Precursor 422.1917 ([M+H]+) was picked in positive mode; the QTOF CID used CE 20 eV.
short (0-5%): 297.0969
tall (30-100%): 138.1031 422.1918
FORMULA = C19H22F3N7O
PRECURSOR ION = C19H23F3N7O+
RDBE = 11
GROUPS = tertiary amine, pyridine, pyrrolidine, imidazole, trifluoromethyl
SMILES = CN(C)c1ncc(CN2CCC(c3nc(-c4ccccn4)no3)(C(F)(F)F)C2)n1C
